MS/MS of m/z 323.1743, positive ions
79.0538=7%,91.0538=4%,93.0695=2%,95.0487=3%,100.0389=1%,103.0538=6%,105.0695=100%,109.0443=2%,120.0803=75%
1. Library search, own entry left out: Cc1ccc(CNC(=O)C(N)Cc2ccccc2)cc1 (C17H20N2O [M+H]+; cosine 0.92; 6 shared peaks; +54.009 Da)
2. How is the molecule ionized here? [M+H]+
3. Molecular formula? C20H22N2O2
4. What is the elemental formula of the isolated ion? C20H23N2O2+
5. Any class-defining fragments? 91.0538 = benzyl/tropylium
6. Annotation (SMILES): Cc1ccc(N2CC(C(=O)NC(C)c3ccccc3)CC2=O)cc1
7. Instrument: Orbitrap ID-X
8. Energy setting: NCE 60
